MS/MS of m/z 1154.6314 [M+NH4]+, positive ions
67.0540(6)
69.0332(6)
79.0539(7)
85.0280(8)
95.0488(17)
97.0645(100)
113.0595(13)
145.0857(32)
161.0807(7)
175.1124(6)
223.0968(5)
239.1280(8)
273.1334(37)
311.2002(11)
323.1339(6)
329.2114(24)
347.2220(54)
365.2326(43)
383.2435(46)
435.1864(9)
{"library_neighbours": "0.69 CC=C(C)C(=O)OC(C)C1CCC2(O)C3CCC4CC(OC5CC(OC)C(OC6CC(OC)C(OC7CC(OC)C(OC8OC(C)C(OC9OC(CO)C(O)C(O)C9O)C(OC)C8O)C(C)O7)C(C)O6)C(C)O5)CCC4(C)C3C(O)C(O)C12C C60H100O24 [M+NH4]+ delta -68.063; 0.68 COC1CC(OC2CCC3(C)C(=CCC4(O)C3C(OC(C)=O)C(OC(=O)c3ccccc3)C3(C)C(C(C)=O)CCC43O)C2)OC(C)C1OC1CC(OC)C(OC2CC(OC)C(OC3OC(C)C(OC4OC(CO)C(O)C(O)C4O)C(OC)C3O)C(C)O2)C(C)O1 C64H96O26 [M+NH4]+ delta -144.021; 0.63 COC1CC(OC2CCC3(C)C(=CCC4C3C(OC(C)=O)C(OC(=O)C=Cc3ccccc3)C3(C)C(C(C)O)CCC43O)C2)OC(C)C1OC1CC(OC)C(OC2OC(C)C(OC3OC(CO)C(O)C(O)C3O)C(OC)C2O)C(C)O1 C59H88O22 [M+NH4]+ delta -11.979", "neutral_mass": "1136.5979", "formula": "C55H92O24", "fragments": "435.1864 C19H31O11+, 383.2435 C21H35O6+, 365.2326 C21H33O5+, 347.2220 C21H31O4+, 329.2114 C21H29O3+", "class": "Steroids and steroid derivatives / Steroidal glycosides", "smiles": "COC1CC(OC2CCC3(C)C(=CCC4(O)C3C(O)C(O)C3(C)C(C(C)O)CCC43O)C2)OC(C)C1OC1CC(OC)C(OC2CC(OC)C(OC3OC(C)C(OC4OC(CO)C(O)C(O)C4O)C(OC)C3O)C(C)O2)C(C)O1", "reported_from": "Hoya carnosa", "instrument": "Orbitrap ID-X", "collision_energy": "stepped or merged NCE 15/20/60"}
